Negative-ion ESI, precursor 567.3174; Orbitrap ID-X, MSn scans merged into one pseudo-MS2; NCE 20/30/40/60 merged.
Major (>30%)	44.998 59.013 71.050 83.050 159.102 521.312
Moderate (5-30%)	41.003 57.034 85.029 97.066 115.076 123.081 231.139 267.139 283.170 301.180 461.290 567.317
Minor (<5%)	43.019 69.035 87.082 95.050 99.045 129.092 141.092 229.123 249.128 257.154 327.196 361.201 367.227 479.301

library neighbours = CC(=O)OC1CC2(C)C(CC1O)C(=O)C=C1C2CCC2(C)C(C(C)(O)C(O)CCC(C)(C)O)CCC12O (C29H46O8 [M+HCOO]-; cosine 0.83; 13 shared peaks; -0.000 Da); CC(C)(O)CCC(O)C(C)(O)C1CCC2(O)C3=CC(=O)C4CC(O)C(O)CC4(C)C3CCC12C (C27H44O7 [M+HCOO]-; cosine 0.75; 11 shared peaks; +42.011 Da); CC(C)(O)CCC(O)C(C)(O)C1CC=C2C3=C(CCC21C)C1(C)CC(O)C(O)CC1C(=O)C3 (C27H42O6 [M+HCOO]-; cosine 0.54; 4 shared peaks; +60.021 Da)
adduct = [M+HCOO]-
candidate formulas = C29H46O8 (-0.1 ppm), C28H41F3N4O2 (+2.0 ppm), C27H52Cl2N2OS (+2.8 ppm); 70 CHNOPSFCl formulas within 5 ppm
formula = C29H46O8
fragments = 159.102 C8H15O3-; 83.050 C5H7O-; 71.050 C4H7O-
class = Lipids and lipid-like molecules / Steroids and steroid derivatives
smiles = CC(=O)OC1CC2C(=O)C=C3C(CCC4(C)C(C(C)(O)C(O)CCC(C)(C)O)CCC34O)C2(C)CC1O
name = 3-O-Acetyl-20-hydroxyecdysone
main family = Asteraceae
